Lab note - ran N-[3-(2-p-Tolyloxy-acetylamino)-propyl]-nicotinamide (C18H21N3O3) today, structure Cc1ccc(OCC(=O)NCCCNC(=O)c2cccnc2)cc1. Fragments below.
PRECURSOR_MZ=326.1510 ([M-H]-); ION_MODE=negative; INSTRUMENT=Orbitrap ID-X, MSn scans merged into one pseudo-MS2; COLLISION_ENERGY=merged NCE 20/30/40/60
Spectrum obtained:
strong (>30%): 41.998	132.082	268.146
medium (5-30%): 44.014	78.035	106.066	107.050	130.066	326.152
weak (<5%): 121.041	122.024	164.072	189.103
